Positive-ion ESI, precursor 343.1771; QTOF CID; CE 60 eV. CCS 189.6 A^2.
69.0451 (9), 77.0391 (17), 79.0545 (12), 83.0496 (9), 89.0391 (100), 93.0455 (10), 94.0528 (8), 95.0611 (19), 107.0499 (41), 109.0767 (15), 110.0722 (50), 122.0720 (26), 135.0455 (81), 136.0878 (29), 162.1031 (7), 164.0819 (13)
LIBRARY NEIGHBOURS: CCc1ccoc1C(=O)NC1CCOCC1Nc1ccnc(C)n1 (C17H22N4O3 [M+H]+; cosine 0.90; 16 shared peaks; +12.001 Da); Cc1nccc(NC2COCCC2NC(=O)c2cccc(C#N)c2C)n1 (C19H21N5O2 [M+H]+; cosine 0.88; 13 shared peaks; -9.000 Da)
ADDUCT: [M+H]+
NEUTRAL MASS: 342.1692
FORMULA: C18H22N4O3
PRECURSOR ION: C18H23N4O3+
DIAGNOSTIC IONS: 77.0391 = phenyl
SMILES: C1(Nc2ccnc(C)n2)COCCC1NC(=O)c1ccc(CO)cc1
